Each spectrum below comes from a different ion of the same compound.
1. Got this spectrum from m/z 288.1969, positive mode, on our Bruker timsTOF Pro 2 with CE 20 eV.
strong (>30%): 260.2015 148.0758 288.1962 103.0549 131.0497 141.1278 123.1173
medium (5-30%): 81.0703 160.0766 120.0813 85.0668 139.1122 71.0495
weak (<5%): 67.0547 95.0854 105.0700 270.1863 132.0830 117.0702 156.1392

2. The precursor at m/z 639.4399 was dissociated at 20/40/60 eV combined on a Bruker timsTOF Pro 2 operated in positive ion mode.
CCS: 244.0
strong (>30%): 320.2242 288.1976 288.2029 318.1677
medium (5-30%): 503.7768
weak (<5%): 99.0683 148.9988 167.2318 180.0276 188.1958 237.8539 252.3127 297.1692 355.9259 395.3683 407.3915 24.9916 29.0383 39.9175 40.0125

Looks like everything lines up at 319.2158 from 288.1969 as [M+H-CH3OH]+; 319.2163 from 639.4399 as [2M+H]+ neutral.
formula	C19H29NO3
fragments	from the [2M+H]+ precursor, 320.2242 C19H30NO3+, 288.1976 C18H26NO2+, 99.0683 C5H9NO+, 29.0383 C2H5+
smiles	COC(C)(C(=O)NCC1CCCOC1C(C)C)c1ccccc1
name	2-methoxy-2-phenyl-N-{[2-(propan-2-yl)oxan-3-yl]methyl}propanamide
